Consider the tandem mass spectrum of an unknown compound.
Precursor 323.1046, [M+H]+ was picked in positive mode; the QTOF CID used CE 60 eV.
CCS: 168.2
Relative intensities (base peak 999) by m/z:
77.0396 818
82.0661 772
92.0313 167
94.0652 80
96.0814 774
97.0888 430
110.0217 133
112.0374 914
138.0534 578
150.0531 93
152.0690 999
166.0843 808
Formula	C13H17F3N2O2S
Smiles	O=S(=O)(NC1CCC(C(F)(F)F)N(C)C1)c1ccccc1
